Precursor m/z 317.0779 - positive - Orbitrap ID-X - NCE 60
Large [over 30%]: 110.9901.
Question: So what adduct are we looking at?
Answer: [M+H]+
Question: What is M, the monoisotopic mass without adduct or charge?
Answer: 316.0704
Question: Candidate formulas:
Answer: C8H9F5N6O2 (-0.3 ppm), C16H16N2OS2 (+0.7 ppm), C12H19ClF2O3S (-1.7 ppm), C14H17ClO6 (-2.3 ppm), C9H14F2N2O8 (-3.8 ppm); 36 CHNOPSFCl formulas within 5 ppm
Question: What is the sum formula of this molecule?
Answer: C16H16N2OS2
Question: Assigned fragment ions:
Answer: 110.9901 C5H3OS+
Question: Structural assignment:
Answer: CCCCc1ccc2nc(NC(=O)c3cccs3)sc2c1
